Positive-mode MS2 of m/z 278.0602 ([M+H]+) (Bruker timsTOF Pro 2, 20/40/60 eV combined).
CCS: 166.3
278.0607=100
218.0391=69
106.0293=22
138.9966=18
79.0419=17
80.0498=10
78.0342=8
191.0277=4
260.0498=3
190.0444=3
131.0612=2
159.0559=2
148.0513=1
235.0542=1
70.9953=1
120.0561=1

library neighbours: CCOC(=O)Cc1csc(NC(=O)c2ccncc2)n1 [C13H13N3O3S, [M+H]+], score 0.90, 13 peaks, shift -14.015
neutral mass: 277.0521
formula: C12H11N3O3S
fragments: 218.0391 C10H8N3OS+, 138.9966 C5H3N2OS+, 106.0293 C6H4NO+, 80.0498 C5H6N+, 79.0419 C5H5N+
smiles: c1(C(=O)Nc2nc(CC(=O)OC)cs2)ccncc1
